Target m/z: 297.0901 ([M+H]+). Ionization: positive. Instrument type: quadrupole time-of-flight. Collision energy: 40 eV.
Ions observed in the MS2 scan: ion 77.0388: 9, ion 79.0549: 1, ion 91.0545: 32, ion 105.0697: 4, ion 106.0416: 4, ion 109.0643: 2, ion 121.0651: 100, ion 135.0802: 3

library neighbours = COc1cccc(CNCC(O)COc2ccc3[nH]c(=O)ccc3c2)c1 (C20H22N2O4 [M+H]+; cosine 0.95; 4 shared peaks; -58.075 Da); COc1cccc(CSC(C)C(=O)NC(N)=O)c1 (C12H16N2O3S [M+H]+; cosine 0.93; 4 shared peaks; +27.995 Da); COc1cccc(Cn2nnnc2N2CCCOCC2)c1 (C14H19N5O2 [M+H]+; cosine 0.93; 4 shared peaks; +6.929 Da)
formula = C13H16N2O4S
precursor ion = C13H17N2O4S+
fragments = 121.0651 C8H9O+; 91.0545 C7H7+; 77.0388 C6H5+
diagnostic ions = 91.0545 = benzyl/tropylium, 77.0388 = phenyl
groups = sulfone, methoxy, benzene ring
smiles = CCc1noc(CS(=O)(=O)Cc2cccc(OC)c2)n1
